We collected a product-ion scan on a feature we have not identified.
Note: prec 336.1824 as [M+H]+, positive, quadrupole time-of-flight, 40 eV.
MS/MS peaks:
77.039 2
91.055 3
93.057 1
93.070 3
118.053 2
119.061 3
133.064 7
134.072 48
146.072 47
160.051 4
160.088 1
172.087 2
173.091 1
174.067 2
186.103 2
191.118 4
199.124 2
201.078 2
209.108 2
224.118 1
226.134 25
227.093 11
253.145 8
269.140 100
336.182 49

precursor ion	C19H22N5O+
fragments	269.140 C15H17N4O+; 253.145 C15H17N4+; 226.134 C14H16N3+; 146.072 C8H8N3+; 134.072 C7H8N3+
formula	C19H21N5O
smiles	n1nc(C2CC2)oc1C12CCCC1CN(c1cc(C)ncc1C#N)C2
